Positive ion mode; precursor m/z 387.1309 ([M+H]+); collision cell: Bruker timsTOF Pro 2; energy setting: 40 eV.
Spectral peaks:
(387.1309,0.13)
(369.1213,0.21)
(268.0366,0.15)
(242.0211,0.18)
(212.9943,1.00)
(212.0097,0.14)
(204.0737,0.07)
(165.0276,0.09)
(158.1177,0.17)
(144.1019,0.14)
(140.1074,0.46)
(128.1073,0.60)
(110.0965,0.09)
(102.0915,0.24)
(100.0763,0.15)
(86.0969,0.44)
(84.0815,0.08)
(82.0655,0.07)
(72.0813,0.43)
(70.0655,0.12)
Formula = C13H21F3N4O4S
Smiles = CC1COCC(CO)(CNS(=O)(=O)c2cc(C(F)(F)F)nn2C)N1C
